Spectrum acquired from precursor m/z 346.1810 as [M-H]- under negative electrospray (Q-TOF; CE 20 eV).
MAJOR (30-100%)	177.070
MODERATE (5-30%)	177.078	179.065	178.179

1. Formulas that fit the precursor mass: C15H29N3O4S (+1.1 ppm), C18H28F3NS (-3.4 ppm), C16H30FN3S2 (+5.1 ppm); 33 CHNOPSFCl formulas within 10 ppm
2. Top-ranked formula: C15H29N3O4S
3. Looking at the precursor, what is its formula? C15H28N3O4S-
4. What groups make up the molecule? methoxy; sulfonamide; urea; piperidine
5. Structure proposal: N1(C(=O)NCC2(OC)CCCCC2)CCC(CS(N)(=O)=O)CC1
6. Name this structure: N-[(1-methoxycyclohexyl)methyl]-4-(sulfamoylmethyl)piperidine-1-carboxamide
